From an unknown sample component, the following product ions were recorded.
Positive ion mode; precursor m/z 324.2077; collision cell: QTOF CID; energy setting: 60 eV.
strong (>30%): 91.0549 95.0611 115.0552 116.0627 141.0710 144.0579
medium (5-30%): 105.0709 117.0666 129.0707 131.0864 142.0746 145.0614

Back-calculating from [M+H]+, 324.2077 - 1.0073 yields a neutral mass of 323.2004 Da.
Formula: C20H25N3O, +2.0 ppm, RDBE 10 (one of 16 candidates at 10 ppm).
Interpretation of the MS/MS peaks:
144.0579 C8H6N3+, loss of C12H20O
141.0710 C11H9+, loss of C9H17N3O
131.0864 C10H11+, loss of C10H15N3O
116.0627 C9H8+, loss of C11H18N3O
115.0552 C9H7+, loss of C11H19N3O
95.0611 C5H7N2+, loss of C15H19NO
91.0549 C7H7+, loss of C13H19N3O; benzyl/tropylium
Portions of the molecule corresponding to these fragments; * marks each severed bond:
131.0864 *C1CC1c1ccccc1C
116.0627 *c1ccccc1C1CC1*
115.0552 *c1ccccc1C1CC1*
95.0611 *Cc1cnn(C)c1
All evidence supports C20H25N3O with the connectivity Cc1ccccc1C1CC1C(=O)N1CCC(Cc2cnn(C)c2)C1.
